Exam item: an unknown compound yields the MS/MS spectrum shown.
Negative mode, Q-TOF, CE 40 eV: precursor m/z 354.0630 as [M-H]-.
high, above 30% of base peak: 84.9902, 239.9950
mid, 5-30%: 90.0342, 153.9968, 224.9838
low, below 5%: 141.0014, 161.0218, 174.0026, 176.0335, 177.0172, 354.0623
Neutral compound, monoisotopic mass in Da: 355.0701. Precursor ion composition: C13H15F3NO5S-. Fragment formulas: 239.9950 C7H5F3NO3S-; 224.9838 C7H4F3O3S-; 153.9968 C6H4NO2S-; 84.9902 CF3O-. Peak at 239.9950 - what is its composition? C7H5F3NO3S-. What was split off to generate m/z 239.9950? C6H10O2. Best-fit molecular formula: C13H16F3NO5S. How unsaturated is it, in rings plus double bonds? 5. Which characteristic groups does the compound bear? alcohol, sulfonamide, benzene ring, trifluoromethyl. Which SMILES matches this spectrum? CC1OCCC1(O)CNS(=O)(=O)c1cccc(OC(F)(F)F)c1. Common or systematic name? N-[(3-hydroxy-2-methyloxolan-3-yl)methyl]-3-(trifluoromethoxy)benzene-1-sulfonamide.
